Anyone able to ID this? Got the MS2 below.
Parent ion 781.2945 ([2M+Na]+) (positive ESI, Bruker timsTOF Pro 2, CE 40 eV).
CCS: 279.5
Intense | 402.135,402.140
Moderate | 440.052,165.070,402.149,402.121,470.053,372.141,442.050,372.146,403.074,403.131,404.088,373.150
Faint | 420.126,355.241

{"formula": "C19H20F3N3O2", "rdbe": "10", "groups": "amide; benzene ring; pyridine; trifluoromethyl", "smiles": "Cc1cc(C)c(NC(=O)CN(C)C(=O)c2ccc(C(F)(F)F)nc2)c(C)c1"}
